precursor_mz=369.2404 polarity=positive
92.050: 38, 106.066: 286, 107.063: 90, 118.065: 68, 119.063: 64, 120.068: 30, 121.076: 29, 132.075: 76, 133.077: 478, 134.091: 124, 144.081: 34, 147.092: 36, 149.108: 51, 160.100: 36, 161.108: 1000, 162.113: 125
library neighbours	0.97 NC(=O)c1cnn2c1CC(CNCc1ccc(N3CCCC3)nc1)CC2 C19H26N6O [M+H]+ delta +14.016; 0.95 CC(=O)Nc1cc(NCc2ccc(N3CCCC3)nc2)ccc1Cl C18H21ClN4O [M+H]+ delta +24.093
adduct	[M+H]+
candidate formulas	C17H37FN2OS2 (0.0 ppm), C20H28N6O (+1.8 ppm), C17H38ClN2O2P (-7.7 ppm), C20H33FN2OS (+9.1 ppm); 35 CHNOPSFCl formulas within 10 ppm
formula	C20H28N6O
precursor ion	C20H29N6O+
smiles	O=C1CC(CNCc2ccc(N3CCCC3)nc2)C(c2cnn(C)c2)N1C
instrument	Bruker timsTOF Pro 2
collision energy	60 eV
ccs	192.3
